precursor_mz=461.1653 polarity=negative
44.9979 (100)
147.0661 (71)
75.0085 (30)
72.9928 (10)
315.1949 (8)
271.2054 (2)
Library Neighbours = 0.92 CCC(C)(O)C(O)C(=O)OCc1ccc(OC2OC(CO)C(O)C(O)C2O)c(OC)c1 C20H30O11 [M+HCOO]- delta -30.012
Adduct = [M+HCOO]-
Candidate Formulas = C15H28Cl2F2N6O (+0.3 ppm), C19H28O10 (-2.8 ppm), C23H28O5S (+3.2 ppm), C23H29ClN2OS (-4.4 ppm); 76 CHNOPSFCl formulas within 5 ppm
Formula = C19H28O10
Fragments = 147.0661 C6H11O4-, 75.0085 C2H3O3-, 72.9928 C2HO3-, 44.9979 CHO2-
Class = Organooxygen compounds / Carbohydrates and carbohydrate conjugates
Smiles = CCC(C)(O)C(O)C(=O)OCc1ccc(OC2OC(CO)C(O)C(O)C2O)cc1
Instrument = Orbitrap ID-X
Collision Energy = NCE 60%
